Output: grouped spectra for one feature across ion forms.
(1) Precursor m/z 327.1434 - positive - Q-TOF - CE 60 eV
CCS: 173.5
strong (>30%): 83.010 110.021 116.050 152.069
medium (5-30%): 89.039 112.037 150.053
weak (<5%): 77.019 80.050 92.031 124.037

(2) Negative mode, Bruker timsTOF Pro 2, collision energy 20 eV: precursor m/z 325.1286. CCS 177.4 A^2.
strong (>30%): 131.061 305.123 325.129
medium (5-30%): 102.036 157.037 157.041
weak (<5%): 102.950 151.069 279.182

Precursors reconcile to 326.1361 from 327.1434 as [M+H]+, 326.1359 from 325.1286 as [M-H]-.
1. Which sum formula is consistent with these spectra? C15H17F3N4O
2. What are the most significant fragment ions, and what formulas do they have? from the [M-H]- precursor, 305.123 C15H15F2N4O-, 157.041 C9H5N2O-, 131.061 C8H7N2-
3. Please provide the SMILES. N#Cc1cccc(CNC(=O)NC2CCN(CC(F)(F)F)C2)c1
